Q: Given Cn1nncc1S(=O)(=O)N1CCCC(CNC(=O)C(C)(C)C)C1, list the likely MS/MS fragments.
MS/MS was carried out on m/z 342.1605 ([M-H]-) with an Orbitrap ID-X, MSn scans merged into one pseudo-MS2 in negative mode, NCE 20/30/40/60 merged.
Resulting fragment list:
41.9984(44) = CNO-
54.0348(426) = C3H4N-
63.9623(43) = O2S-
64.9702(66) = HO2S-
82.0411(210) = C3H4N3-
100.0769(123) = C5H10NO-
146.0026(248) = C3H4N3O2S-
195.1504(21) = C11H19N2O-
197.1659(1000) = C11H21N2O-
342.1602(218) = C14H24N5O3S-
